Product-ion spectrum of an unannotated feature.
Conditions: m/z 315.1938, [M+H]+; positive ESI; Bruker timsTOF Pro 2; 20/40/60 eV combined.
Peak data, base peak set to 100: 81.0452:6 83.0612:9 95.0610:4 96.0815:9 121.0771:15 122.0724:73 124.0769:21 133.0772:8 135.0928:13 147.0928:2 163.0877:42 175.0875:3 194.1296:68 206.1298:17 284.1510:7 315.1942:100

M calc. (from [M+H]+): 315.1938 - 1.0073 = 314.1865 Da
For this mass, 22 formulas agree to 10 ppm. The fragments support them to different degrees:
C13H23FN6O2 -0.4 ppm, 97%
C14H27N4O2P -2.0 ppm, 97%
C16H22N6O +3.2 ppm, 98%
C13H26N6OS -7.5 ppm, 97%
Final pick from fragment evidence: C16H22N6O, at +3.2 ppm, RDBE 9.
Explained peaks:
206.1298 C11H16N3O+, loss of C5H7N3
194.1296 C10H16N3O+, loss of C6H7N3
163.0877 C9H11N2O+, loss of C7H12N4
135.0928 C8H11N2+, loss of C8H12N4O
124.0769 C7H10NO+, loss of C9H13N5
122.0724 C6H8N3+, loss of C10H15N3O
121.0771 C7H9N2+, loss of C9H14N4O
96.0815 C6H10N+, loss of C10H13N5O
83.0612 C4H7N2+, loss of C12H16N4O
Correct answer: Cc1nccc(NCC2CCC(=O)N(C)C2c2nccn2C)n1 with formula C16H22N6O
